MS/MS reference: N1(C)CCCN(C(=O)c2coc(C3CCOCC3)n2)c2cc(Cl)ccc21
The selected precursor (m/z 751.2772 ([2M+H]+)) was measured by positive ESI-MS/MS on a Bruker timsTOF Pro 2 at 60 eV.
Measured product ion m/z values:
{"msms": [[167.037, 8, "C8H8ClN2+"], [180.068, 11], [182.081, 11, "C9H12NO3+"], [376.142, 100, "C19H23ClN3O3+"]]}
Collision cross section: 260.6
